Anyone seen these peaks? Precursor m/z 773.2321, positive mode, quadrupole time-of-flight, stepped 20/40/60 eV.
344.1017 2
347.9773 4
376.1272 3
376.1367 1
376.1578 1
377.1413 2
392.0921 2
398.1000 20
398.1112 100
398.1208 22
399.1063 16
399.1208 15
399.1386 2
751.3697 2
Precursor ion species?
[2M+Na]+
What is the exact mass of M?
375.1219
Anyone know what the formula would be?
C21H17N3O4
Functional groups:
ester; amide; methoxy; benzene ring; pyrazole
Assigned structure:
COC(=O)c1n[nH]c2ccc(NC(=O)c3cc4ccccc4cc3OC)cc12
